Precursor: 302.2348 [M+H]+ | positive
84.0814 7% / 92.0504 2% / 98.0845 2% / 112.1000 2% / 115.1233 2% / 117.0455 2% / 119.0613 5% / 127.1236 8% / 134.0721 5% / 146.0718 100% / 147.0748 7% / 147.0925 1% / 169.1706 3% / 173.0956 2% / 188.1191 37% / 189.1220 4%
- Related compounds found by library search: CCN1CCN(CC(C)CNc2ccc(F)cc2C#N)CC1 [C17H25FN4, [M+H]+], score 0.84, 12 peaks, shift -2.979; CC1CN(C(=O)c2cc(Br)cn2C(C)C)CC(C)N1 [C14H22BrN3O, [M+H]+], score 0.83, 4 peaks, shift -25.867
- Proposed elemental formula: C17H27N5
- Which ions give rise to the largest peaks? 188.1191 C11H14N3+, 146.0718 C8H8N3+, 127.1236 C7H15N2+
- Calc. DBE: 7
- Connectivity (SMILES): CCN1CCN(CC(C)CNc2nc(C)ccc2C#N)CC1
- Instrument: Bruker timsTOF Pro 2
- Energy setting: 40 eV
- CCS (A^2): 173.4
